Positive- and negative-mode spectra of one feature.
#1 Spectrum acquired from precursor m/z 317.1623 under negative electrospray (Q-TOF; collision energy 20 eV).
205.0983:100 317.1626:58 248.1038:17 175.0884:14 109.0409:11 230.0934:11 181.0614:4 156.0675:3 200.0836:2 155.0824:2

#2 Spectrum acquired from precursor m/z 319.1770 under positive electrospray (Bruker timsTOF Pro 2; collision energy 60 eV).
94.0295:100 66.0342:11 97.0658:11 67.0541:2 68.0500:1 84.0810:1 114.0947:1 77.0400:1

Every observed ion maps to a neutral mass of 318.1696 from 317.1623 as [M-H]-; 318.1697 from 319.1770 as [M+H]+.
{"formula": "C16H22N4O3", "fragments": "from the [M+H]+ precursor, 97.0658 C6H9O+, 94.0295 C5H4NO+, 66.0342 C4H4N+", "smiles": "C(=O)(NC(c1nc(C(C)C)no1)C1CCOCC1)c1ccc[nH]1", "name": "N-[(oxan-4-yl)[3-(propan-2-yl)-1,2,4-oxadiazol-5-yl]methyl]-1H-pyrrole-2-carboxamide"}
